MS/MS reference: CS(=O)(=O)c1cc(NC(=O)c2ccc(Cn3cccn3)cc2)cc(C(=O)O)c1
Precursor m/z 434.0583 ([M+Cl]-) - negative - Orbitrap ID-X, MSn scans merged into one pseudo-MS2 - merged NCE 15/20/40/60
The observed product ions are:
strong (>30%): 398.081
medium (5-30%): 67.030 78.985 90.035 157.077 170.028 184.051 274.098 275.106 307.095 354.091
weak (<5%): 63.962
